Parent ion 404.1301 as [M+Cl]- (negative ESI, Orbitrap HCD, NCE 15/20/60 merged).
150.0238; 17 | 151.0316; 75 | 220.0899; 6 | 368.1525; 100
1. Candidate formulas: C21H24ClN3O (-0.2 ppm), C11H22ClF2N9O (+0.8 ppm), C19H20FN5O2 (+1.6 ppm), C17H25FN3O3P (-2.9 ppm); 30 CHNOPSFCl formulas within 5 ppm
2. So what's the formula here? C19H20FN5O2
3. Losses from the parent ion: ClH (hydrogen chloride) to 368.1525
4. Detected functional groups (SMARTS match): amide, benzene ring, pyrrolidine, pyrazole, aryl fluoride
5. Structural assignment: O=C(c1n[nH]c2c1CCCC2)N1CCC(Nc2nc3c(F)cccc3o2)C1
